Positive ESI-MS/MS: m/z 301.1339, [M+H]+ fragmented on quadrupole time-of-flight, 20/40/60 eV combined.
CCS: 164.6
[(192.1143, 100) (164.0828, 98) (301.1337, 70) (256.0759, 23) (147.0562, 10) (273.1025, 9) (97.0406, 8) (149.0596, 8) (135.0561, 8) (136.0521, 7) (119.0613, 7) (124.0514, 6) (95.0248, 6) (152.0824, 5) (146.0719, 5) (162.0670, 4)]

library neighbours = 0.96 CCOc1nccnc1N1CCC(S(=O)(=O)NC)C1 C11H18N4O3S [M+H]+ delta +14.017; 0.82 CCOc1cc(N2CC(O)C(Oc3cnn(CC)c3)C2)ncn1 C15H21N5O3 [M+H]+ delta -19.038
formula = C12H20N4O3S
fragments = 256.0759 C10H14N3O3S+; 192.1143 C10H14N3O+; 164.0828 C8H10N3O+
groups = sulfonamide; pyrrolidine
smiles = CCNS(=O)(=O)C1CCN(c2nccnc2OCC)C1
